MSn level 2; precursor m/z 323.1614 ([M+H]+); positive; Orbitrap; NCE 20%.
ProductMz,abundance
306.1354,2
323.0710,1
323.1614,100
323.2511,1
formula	C17H18N6O
rdbe	12
smiles	Cc1cc(C)n(-c2nc(C)cc(Nc3ccc(C(N)=O)cc3)n2)n1
